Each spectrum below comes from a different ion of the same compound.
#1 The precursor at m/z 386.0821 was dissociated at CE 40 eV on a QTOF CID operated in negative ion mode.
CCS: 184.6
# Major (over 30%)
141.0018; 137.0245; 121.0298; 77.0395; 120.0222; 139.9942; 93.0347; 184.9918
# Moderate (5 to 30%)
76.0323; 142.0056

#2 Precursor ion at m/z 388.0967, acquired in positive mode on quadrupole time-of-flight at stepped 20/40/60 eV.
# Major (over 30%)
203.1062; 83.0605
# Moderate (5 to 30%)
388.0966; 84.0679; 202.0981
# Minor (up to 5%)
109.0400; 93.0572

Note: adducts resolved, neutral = 387.0894 from 386.0821 as [M-H]-, 387.0894 from 388.0967 as [M+H]+.
FORMULA: C18H17N3O5S
FRAGMENTS: from the [M-H]- precursor, 141.0018 C6H5O2S-, 139.9942 C4H2N3OS-, 121.0298 C7H5O2-, 93.0347 C6H5O-, 77.0395 C6H5-
SMILES: c1(=O)c(NS(=O)(=O)c2ccc(C(=O)O)cc2)c(C)n(C)n1-c1ccccc1
